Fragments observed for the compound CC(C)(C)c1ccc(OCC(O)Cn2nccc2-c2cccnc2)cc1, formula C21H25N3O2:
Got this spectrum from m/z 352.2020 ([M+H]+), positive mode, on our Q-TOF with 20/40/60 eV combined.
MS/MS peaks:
picco 352.2036 int. 1000 [C21H26N3O2+] / picco 158.0718 int. 628 [C9H8N3+] / picco 202.0992 int. 375 [C11H12N3O+] / picco 296.1402 int. 307 [C17H18N3O2+] / picco 186.1034 int. 167 [C11H12N3+] / picco 146.0724 int. 62 [C8H8N3+]
picco 131.0607 int. 33 / picco 117.0581 int. 22
